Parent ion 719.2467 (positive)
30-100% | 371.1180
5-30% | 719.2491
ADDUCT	[2M+Na]+
FORMULA	C18H18F2N2O3
INSTRUMENT	Bruker timsTOF Pro 2
COLLISION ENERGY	20 eV
CCS	267.5
